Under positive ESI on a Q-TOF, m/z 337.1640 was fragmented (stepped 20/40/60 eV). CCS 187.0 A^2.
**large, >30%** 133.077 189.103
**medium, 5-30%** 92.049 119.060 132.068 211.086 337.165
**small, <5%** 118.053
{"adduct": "[M+Na]+", "candidate_formulas": "C17H22N4O2 (+1.6 ppm), C16H27ClN2O2 (-4.2 ppm), C11H24F2N4O4 (-5.7 ppm), C14H28F2O3S (+6.5 ppm), C11H27ClN4O4 (+8.6 ppm); 28 CHNOPSFCl formulas within 10 ppm", "formula": "C17H22N4O2", "fragments": "211.086 C13H11N2O+; 189.103 C11H13N2O+; 133.077 C8H9N2+; 132.068 C8H8N2+; 119.060 C7H7N2+; 118.053 C7H6N2+; 92.049 C6H6N+", "smiles": "CCCCc1nc(CN2CC(C)C(=O)Nc3ccccc32)no1"}
